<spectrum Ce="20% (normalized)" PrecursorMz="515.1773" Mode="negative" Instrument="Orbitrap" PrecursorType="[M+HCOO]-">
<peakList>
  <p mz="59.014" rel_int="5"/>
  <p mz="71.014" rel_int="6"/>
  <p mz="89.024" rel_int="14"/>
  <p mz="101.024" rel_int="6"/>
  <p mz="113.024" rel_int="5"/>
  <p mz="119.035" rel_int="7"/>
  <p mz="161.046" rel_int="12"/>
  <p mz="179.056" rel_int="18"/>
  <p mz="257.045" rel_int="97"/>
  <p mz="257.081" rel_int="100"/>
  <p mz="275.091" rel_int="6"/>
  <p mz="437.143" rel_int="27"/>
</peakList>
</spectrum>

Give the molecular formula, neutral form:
C22H30O11
Q: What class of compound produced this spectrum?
Lipids and lipid-like molecules > Fatty Acyls > Fatty acyl glycosides
Structure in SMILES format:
COc1cc2oc(=O)ccc2c(OC)c1CC(O)C(C)(C)OC1OC(CO)C(O)C(O)C1O
Documented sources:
Toddalia asiatica
